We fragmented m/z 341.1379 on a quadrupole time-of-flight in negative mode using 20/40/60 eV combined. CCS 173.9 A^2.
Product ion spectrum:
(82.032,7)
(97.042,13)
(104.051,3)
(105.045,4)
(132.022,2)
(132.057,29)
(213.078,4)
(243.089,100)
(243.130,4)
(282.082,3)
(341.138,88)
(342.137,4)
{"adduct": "[M-H]-", "formula": "C16H18N6O3", "groups": "amide, pyrazole, pyrimidine", "smiles": "Cc1ccn2ncc(C(=O)NC3COCC3Oc3cnn(C)c3)c2n1", "name": "5-methyl-N-[(3S,4S)-4-[(1-methyl-1H-pyrazol-4-yl)oxy]oxolan-3-yl]pyrazolo[1,5-a]pyrimidine-3-carboxamide"}
